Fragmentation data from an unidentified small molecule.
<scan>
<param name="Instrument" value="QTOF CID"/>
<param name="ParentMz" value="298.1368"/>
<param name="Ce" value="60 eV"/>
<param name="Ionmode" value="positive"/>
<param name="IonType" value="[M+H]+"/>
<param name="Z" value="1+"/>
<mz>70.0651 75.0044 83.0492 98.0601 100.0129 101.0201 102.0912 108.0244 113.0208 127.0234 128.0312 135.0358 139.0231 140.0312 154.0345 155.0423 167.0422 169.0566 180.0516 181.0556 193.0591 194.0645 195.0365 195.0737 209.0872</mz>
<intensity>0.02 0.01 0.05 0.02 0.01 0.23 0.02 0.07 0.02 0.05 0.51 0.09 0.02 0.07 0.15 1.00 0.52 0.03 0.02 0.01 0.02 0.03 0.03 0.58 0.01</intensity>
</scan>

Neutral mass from [M+H]+: 298.1368 - 1.0073 = 297.1295 Da.
For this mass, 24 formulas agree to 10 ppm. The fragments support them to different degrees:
C7H17F2N9S -0.2 ppm, 25%
C9H23N5O2S2 +0.7 ppm, 58%
C14H17F2N3O2 +2.2 ppm, 93%
C7H14F3N9O +7.3 ppm, 64%
C9H20FN5O3S +8.2 ppm, 55%
Formula C14H17F2N3O2 matches the most product ion signal (+2.2 ppm, 7 rings plus double bonds).
Fragment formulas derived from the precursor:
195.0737 C10H9F2N2+, loss of C4H9NO2
167.0422 C8H5F2N2+, loss of C6H13NO2
155.0423 C7H5F2N2+, loss of C7H13NO2
154.0345 C7H4F2N2+, loss of C7H14NO2
135.0358 C7H4FN2+, loss of C7H14FNO2
Bond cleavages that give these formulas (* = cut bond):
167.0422 *C(*)n1cnc2cc(F)c(F)cc21
155.0423 *n1cnc2cc(F)c(F)cc21
154.0345 *n1cnc2cc(F)c(F)cc21
Formula C14H17F2N3O2 - structure O=C(C(C(C)C)n1cnc2cc(F)c(F)cc21)N(C)OC.
